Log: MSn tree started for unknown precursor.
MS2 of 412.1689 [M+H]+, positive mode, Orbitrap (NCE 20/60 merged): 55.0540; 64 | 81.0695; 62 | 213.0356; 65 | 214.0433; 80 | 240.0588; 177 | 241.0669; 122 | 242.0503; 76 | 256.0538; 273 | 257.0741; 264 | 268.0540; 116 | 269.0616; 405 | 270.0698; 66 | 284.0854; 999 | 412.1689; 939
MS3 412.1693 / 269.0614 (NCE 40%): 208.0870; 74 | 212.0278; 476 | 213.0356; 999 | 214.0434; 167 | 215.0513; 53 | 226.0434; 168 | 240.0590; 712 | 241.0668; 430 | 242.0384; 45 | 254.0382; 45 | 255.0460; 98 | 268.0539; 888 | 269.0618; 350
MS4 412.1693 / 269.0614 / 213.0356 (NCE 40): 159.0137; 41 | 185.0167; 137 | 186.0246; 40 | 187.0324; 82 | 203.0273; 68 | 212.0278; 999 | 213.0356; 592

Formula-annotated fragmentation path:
C22H26N3O3S+, minus C8H15O2 gives C14H11N3OS+, minus C3H4O gives C11H7N3S+
1. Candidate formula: C22H25N3O3S
2. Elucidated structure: COc1ccc(-c2csc3ncnc(N4CCOCC5(CCOCC5)C4)c23)cc1
